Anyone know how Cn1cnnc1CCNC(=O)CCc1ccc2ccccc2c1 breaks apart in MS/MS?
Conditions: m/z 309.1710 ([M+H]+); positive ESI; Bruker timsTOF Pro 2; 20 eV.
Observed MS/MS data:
LARGE: m/z 127.099, 309.171
MEDIUM: m/z 110.072, 291.161
SMALL: m/z 98.073
CCS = 163.7
